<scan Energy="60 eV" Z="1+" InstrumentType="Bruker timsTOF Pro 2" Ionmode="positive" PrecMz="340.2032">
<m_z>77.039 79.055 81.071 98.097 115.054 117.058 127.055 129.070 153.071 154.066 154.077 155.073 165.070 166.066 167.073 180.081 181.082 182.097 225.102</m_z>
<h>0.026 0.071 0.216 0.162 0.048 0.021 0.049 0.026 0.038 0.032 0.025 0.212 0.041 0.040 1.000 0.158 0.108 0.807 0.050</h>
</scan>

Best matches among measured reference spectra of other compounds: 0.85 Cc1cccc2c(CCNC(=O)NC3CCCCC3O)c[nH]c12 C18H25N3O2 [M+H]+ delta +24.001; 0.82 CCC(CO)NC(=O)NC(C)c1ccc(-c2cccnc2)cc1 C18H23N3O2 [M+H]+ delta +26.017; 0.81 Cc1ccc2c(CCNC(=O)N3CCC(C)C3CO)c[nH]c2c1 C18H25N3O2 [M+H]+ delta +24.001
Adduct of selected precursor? [M+H]+
Molecular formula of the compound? C20H25N3O2
What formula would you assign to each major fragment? 225.102 C14H13N2O+; 182.097 C13H12N+; 180.081 C13H10N+; 167.073 C12H9N+; 155.073 C11H9N+; 98.097 C6H12N+; 81.071 C6H9+; 79.055 C6H7+
rdbe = 10
Connectivity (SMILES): CC(NC(=O)NC1CCCCC1O)c1ccc(-c2cccnc2)cc1
